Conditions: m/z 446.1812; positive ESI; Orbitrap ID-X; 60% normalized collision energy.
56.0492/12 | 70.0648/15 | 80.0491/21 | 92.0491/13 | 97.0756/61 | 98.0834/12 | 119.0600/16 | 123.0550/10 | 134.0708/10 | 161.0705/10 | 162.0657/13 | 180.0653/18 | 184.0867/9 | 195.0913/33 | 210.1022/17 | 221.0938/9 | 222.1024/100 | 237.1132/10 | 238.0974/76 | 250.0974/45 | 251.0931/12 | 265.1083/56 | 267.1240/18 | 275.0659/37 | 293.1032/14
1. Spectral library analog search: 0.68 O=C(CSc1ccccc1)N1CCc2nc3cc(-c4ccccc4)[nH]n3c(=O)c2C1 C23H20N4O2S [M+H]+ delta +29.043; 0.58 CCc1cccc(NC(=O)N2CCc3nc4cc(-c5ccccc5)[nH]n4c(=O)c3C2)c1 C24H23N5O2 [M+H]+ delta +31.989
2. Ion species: [M+H]+
3. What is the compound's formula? C24H23N5O4
4. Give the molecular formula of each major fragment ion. 267.1240 C15H15N4O+, 265.1083 C15H13N4O+, 250.0974 C15H12N3O+, 238.0974 C14H12N3O+, 222.1024 C14H12N3+, 210.1022 C13H12N3+, 180.0653 C9H10NO3+, 119.0600 C7H7N2+
5. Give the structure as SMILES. COc1cc(NC(=O)N2CCc3c(nc4cc(-c5ccccc5)[nH]n4c3=O)C2)cc(OC)c1
